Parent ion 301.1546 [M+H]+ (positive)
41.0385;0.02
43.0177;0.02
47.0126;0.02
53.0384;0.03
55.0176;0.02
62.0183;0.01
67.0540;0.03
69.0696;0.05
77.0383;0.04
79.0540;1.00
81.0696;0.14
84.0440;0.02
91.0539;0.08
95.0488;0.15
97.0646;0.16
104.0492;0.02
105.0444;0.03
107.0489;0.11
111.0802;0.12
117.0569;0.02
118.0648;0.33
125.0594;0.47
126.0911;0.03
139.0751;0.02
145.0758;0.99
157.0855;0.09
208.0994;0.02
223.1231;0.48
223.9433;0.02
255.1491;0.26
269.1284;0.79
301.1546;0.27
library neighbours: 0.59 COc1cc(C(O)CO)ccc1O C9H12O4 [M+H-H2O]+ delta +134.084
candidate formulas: C17H20N2O3 (-0.2 ppm), C14H24ClF3O (+1.8 ppm), C13H24F3O2P (+2.4 ppm), C12H23F3N2OS (-3.3 ppm), C10H17FN8O2 (+4.9 ppm); 16 CHNOPSFCl formulas within 5 ppm
formula: C17H20N2O3
smiles: COC1CCC(C(=O)O)(n2cc(-c3ccccc3)cn2)CC1
instrument: Orbitrap ID-X
collision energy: merged NCE 20/30/60
